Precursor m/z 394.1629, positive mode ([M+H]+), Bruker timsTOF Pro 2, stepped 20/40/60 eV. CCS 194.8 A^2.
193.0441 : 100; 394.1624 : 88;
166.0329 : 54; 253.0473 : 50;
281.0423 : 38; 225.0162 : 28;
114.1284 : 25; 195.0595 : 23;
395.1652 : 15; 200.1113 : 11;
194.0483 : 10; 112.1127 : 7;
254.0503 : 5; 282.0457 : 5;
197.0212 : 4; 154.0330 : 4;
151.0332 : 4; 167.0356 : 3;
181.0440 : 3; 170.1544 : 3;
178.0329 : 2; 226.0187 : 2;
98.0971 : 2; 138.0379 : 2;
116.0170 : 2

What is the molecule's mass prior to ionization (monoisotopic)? 393.1545
What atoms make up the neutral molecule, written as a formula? C19H27N3O2S2
SMILES: Cc1sc2nc(CSC(C)C(=O)N3CCC(C)CC3C)[nH]c(=O)c2c1C
